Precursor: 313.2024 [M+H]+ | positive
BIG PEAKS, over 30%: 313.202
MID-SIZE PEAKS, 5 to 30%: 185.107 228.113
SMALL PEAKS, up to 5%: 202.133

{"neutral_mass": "312.1950", "candidate_formulas": "C18H24N4O (+0.4 ppm), C14H29FO6 (+1.0 ppm), C10H28N6O3S (+2.4 ppm), C17H28O5 (+4.6 ppm); 10 CHNOPSFCl formulas within 5 ppm", "formula": "C18H24N4O", "smiles": "Cn1nccc1-c1ccc(CCNC(=O)NC2CCCC2)cc1", "instrument": "Orbitrap ID-X", "collision_energy": "20% (normalized)"}
